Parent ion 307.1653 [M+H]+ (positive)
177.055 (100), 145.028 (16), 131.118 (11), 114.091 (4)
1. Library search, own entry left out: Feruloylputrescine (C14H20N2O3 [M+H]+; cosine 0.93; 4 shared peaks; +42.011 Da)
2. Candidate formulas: C16H22N2O4 (+0.2 ppm), C9H22N8O2S (-2.0 ppm), C9H19F5N6 (-3.6 ppm); 12 CHNOPSFCl formulas within 5 ppm
3. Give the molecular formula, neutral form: C16H22N2O4
4. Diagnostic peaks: 177.055 = feruloyl acylium
5. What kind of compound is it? Hydroxycinnamic acids and derivatives
6. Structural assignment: c1cc(C=CC(=O)NCCCCNC(C)=O)cc(OC)c1O
7. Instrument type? Orbitrap ID-X
8. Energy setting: NCE 30%
